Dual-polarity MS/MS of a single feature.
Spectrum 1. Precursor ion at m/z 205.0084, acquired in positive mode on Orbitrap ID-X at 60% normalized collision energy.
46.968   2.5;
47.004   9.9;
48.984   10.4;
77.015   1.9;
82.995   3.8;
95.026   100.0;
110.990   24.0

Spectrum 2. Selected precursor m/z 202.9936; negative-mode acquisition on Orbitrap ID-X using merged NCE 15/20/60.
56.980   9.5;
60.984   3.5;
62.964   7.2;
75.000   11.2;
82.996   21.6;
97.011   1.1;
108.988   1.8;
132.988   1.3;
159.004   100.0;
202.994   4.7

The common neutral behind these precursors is 204.0011 from 205.0084 as [M+H]+; 204.0009 from 202.9936 as [M-H]-.
Formula	C7H9O3PS
Fragments	from the [M+H]+ precursor, 110.990 C5H3OS+; 82.995 C4H3S+; 47.004 CH4P+
Smiles	CP(C)(=O)c1csc(C(=O)O)c1
